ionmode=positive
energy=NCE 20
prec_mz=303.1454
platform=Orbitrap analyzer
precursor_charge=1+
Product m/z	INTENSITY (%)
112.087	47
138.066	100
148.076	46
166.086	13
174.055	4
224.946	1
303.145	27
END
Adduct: [M+H]+
Formula: C15H18N4O3
Smiles: CCn1ccc(NC(=O)Nc2cccc(CCC(=O)O)c2)n1
